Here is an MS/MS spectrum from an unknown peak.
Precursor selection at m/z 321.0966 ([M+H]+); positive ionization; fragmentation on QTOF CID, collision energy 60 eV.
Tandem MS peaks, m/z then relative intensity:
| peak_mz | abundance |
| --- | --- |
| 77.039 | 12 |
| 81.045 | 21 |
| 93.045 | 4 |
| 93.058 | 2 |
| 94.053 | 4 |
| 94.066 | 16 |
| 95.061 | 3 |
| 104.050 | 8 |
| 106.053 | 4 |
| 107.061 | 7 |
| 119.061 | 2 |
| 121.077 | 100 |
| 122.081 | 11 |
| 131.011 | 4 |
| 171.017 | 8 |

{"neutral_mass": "320.0885", "precursor_ion": "C15H12F3N4O+", "fragments": "171.017 C7H2F3N2+, 104.050 C7H6N+, 94.066 C6H8N+, 81.045 C4H5N2+, 77.039 C6H5+", "diagnostic_ions": "77.039 = phenyl", "formula": "C15H11F3N4O", "rdbe": "11", "groups": "benzene ring; imidazole; aryl fluoride", "smiles": "Fc1cc(-c2noc(C3CCn4cncc4C3)n2)cc(F)c1F", "name": "5-{5H,6H,7H,8H-imidazo[1,5-a]pyridin-7-yl}-3-(3,4,5-trifluorophenyl)-1,2,4-oxadiazole"}
